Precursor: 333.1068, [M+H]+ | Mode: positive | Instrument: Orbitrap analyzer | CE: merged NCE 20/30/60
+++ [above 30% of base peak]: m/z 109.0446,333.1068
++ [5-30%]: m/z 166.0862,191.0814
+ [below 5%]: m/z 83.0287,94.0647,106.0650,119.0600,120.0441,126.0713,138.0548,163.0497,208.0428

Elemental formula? C17H17FN2O2S. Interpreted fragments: 166.0862 C9H12NO2+, 138.0548 C7H8NO2+, 109.0446 C7H6F+. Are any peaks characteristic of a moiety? 109.0446 = fluorobenzyl. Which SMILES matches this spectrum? CCOC(=O)c1ccc(NC(=S)NCc2ccc(F)cc2)cc1. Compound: ethyl 4-({[(4-fluorobenzyl)amino]carbothioyl}amino)benzoate.
